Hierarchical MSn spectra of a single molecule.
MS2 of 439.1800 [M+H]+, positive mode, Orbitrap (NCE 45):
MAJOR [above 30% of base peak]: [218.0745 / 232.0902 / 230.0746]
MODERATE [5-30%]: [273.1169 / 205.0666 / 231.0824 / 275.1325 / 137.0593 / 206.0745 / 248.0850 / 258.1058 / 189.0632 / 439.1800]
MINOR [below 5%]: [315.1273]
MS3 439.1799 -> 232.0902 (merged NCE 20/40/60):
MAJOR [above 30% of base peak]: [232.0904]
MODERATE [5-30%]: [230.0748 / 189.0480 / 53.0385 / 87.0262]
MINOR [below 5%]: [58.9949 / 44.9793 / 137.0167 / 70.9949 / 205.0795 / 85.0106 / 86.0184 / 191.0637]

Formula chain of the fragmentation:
C23H27N4O3S+ -(C11H13NO3)-> C12H14N3S+
Formula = C23H26N4O3S
Smiles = COc1ccc(OCC(=O)N2CCN(c3ccc(-c4nc(C)c(C)s4)cn3)CC2)cc1
Name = 1-{4-[5-(4,5-DIMETHYL-1,3-THIAZOL-2-YL)PYRIDIN-2-YL]PIPERAZIN-1-YL}-2-(4-METHOXYPHENOXY)ETHAN-1-ONE
